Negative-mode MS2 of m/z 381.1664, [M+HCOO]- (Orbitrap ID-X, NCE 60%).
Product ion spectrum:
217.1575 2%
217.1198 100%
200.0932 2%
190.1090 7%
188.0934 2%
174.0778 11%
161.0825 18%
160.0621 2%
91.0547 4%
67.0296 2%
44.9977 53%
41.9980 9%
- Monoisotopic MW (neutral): 336.1699
- Parent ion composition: C19H21N6O3-
- What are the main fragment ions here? 217.1198 C10H13N6-, 190.1090 C9H12N5-, 174.0778 C8H8N5-, 161.0825 C8H9N4-, 41.9980 CNO-
- The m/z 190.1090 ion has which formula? C9H12N5-
- What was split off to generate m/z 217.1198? C9H8O3
- Any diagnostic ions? 41.9980 = cyanate
- What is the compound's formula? C18H20N6O
- Ring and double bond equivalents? 12
- Anyone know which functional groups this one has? amide; benzene ring; pyrazole; pyrimidine
- Best-matching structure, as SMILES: Cc1nc(NCCNC(=O)Cc2ccccc2)cc(-n2cccn2)n1
